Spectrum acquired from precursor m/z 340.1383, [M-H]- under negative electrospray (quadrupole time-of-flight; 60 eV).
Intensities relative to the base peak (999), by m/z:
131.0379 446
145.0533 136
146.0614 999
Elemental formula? C20H23NO2S. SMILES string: Cc1c(CS(C)=O)cccc1NC(=O)C1CCCc2ccccc21. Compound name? N-[3-(methanesulfinylmethyl)-2-methylphenyl]-1,2,3,4-tetrahydronaphthalene-1-carboxamide.
